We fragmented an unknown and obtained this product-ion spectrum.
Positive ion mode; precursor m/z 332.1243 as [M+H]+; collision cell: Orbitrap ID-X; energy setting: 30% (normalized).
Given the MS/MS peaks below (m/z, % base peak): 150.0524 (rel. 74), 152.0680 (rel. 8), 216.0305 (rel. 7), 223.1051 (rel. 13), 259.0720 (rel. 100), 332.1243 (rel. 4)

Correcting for [M+H]+, the parent compound comes out at 332.1243 - 1.0073 = 331.1170 Da.
Elemental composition C11H20F3N3O3S (-2.2 ppm, RDBE 2), picked from 28 formulas within 5 ppm.
Explained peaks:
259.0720 C8H14F3N2O2S+, loss of C3H7NO
223.1051 C9H14F3N2O+, loss of C2H7NO2S
216.0305 C6H9F3NO2S+, loss of C5H12N2O
152.0680 C6H9F3N+, loss of C5H12N2O3S
150.0524 C6H7F3N+, loss of C5H14N2O3S
Possible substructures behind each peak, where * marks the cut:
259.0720 *CN1CC(C(F)(F)F)C(S(=O)(=O)N(C)C)C1
223.1051 *C1CN(CC(=O)NCC)CC1C(F)(F)F
152.0680 *CN1CC(*)C(C(F)(F)F)C1
150.0524 *CN1CC(*)C(C(F)(F)F)C1
Structure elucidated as CCNC(=O)CN1CC(C(F)(F)F)C(S(=O)(=O)N(C)C)C1; its formula is C11H20F3N3O3S.
